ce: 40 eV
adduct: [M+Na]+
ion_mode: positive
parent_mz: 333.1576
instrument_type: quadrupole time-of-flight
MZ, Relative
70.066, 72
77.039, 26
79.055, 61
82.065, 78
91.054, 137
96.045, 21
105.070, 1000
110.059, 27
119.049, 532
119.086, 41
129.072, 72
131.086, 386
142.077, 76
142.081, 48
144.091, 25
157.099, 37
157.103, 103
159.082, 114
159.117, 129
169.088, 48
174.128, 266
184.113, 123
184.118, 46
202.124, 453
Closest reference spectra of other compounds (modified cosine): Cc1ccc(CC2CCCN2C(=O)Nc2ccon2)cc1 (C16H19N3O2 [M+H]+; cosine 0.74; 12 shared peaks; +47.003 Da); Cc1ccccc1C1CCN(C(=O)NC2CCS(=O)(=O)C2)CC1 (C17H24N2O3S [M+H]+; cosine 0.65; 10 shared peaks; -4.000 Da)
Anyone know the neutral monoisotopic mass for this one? 310.1681
Candidate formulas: C19H22N2O2 (+0.8 ppm), C11H26N4O4S (+2.9 ppm), C14H22F4N2O (+5.0 ppm), C12H27FN4S2 (+7.3 ppm), C15H28ClFO3 (-8.8 ppm); 26 CHNOPSFCl formulas within 10 ppm
What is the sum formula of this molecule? C19H22N2O2
What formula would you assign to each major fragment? 202.124 C13H16NO+, 159.117 C12H15+, 131.086 C10H11+, 105.070 C8H9+, 91.054 C7H7+
Can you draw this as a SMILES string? C1(c2cc(C(=O)N3CCCCC3c3ccc(C)cc3)no2)CC1
